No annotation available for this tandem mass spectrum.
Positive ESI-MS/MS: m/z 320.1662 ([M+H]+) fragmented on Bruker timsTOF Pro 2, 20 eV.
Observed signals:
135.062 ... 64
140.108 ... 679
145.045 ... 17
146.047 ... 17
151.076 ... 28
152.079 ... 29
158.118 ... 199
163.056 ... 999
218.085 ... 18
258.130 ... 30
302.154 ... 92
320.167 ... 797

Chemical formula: C18H22FNO3. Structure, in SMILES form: C1CCN(C(=O)C2CC2c2cccc(F)c2)CC1CCC(=O)O.
